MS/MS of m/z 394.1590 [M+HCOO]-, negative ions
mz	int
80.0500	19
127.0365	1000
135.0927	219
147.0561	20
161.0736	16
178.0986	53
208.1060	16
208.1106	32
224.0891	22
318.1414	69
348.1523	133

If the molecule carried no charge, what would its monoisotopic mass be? 349.1602. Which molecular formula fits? C18H21F2N3O2. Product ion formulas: 348.1523 C18H20F2N3O2-, 135.0927 C8H11N2-, 127.0365 C7H5F2-. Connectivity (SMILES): Cc1c(C2OCCC2C(=O)NCCc2ccc(F)c(F)c2)cnn1C. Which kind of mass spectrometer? Bruker timsTOF Pro 2. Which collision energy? 40 eV. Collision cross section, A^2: 189.7.
